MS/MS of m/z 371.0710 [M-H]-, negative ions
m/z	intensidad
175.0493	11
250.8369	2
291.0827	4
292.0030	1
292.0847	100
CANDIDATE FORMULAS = C18H16N2O5S (+0.8 ppm), C10H16Cl2F2N8O (-2.5 ppm), C12H21ClN2O7S (+6.7 ppm); 165 CHNOPSFCl formulas within 10 ppm
FORMULA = C18H16N2O5S
FRAGMENTS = 292.0847 C17H12N2O3-
GROUPS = amide; imide; sulfone; benzene ring
SMILES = C1(=O)c2ccc(NC(=O)c3cccc(CS(C)(=O)=O)c3)cc2C(=O)N1C
NAME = 3-(methanesulfonylmethyl)-N-(2-methyl-1,3-dioxo-2,3-dihydro-1H-isoindol-5-yl)benzamide
INSTRUMENT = Bruker timsTOF Pro 2
COLLISION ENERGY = 40 eV
CCS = 193.6
